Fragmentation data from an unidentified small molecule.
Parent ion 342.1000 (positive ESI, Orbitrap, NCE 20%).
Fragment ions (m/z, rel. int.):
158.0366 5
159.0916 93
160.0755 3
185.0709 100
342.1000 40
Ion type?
[M+H]+
Monoisotopic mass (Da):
341.0931
Which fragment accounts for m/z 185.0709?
C11H9N2O+
Which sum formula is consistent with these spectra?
C18H16ClN3O2
Determine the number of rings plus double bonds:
12
Identify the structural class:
Organoheterocyclic compounds / Quinolines and derivatives
SMILES:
COc1ccc(Cl)cc1NC(=O)Nc1cc(C)nc2ccccc12
